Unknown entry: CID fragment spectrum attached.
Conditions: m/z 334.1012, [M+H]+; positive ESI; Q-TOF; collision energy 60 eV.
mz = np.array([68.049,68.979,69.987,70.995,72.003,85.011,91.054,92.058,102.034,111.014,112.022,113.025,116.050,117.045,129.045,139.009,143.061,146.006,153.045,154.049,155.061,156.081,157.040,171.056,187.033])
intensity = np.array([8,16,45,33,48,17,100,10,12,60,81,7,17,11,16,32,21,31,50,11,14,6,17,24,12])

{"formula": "C19H15N3OS", "smiles": "Cc1nc(Cc2ccccc2)sc1C(=O)Nc1cccc(C#N)c1"}
